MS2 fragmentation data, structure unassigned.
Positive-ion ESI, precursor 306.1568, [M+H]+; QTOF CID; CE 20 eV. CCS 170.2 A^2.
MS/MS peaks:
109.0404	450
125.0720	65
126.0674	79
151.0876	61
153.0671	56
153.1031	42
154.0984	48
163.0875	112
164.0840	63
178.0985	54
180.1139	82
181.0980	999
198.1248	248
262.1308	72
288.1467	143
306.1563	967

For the [M+H]+ case the neutral comes to 306.1568 - 1.0073 = 305.1495 Da.
Accurate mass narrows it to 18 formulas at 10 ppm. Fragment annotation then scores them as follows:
C11H20FN5O4 -1.3 ppm, 100%
C14H19N5O3 +2.4 ppm, 100%
C12H24N3O4P -3.0 ppm, 100%
C9H20ClN9O +5.2 ppm, 100%
C11H23N5O3S -8.6 ppm, 94%
Tied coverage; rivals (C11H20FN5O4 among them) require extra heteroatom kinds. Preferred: C14H19N5O3, +2.4 ppm, RDBE 8.
Main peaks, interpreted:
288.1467 C14H18N5O2+, loss of water (H2O)
198.1248 C9H16N3O2+, loss of C5H4N2O
181.0980 C9H13N2O2+, loss of C5H7N3O
163.0875 C9H11N2O+, loss of C5H9N3O2
109.0404 C5H5N2O+, loss of C9H15N3O2
Interpreted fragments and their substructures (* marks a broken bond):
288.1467 *CC(NC(=O)c1n[nH]cc1C)C(C*)Oc1cnn(CC)c1
198.1248 *NC1COCC1Oc1cnn(CC)c1
181.0980 *C1COCC1Oc1cnn(CC)c1
109.0404 *C(=O)c1n[nH]cc1C
Confirmed: CCn1cc(OC2COCC2NC(=O)c2n[nH]cc2C)cn1 (C14H19N5O3).
